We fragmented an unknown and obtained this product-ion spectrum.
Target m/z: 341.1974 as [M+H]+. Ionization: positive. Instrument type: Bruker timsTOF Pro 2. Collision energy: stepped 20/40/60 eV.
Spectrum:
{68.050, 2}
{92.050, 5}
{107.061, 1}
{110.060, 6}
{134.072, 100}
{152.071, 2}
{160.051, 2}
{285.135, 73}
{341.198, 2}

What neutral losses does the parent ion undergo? C4H8 (butene) to 285.135. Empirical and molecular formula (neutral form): C19H24N4O2. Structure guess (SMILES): Cc1noc(C)c1CCC(=O)Nc1nc2ccccc2n1C(C)(C)C.
